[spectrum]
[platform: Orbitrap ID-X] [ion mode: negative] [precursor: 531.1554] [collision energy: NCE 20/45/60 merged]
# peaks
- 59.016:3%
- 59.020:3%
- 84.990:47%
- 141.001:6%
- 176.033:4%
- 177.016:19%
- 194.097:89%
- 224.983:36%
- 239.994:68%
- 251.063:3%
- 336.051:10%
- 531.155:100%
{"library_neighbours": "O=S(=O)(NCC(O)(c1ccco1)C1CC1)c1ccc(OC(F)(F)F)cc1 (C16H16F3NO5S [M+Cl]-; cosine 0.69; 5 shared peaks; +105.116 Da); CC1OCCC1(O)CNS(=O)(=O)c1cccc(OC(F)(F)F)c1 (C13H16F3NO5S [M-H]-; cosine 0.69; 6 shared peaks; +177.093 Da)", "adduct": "[M-H]-", "neutral_mass": "532.1644", "formula": "C27H27F3N2O4S", "smiles": "c1cc(OC(F)(F)F)ccc1S(=O)(=O)NC1CCCC(N2c3ccccc3CCc3ccccc32)C1O", "name": "SMAP-2"}
